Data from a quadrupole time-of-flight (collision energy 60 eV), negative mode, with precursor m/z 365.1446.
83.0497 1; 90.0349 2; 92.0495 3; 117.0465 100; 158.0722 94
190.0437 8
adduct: [M-H]-
neutral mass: 366.1514
candidate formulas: C20H22N4OS (+1.2 ppm), C16H27FO6S (+1.7 ppm), C12H26N6O3S2 (+3.0 ppm), C13H19FN10S (+5.4 ppm), C13H23FN4O7 (-8.7 ppm); 81 CHNOPSFCl formulas within 10 ppm
formula: C20H22N4OS
smiles: n1nc(C)n(-c2ccccc2)c1SC(C(=O)Nc1ccccc1)C(C)C
name: 3-methyl-2-[(5-methyl-4-phenyl-4H-1,2,4-triazol-3-yl)sulfanyl]-N-phenylbutanamide
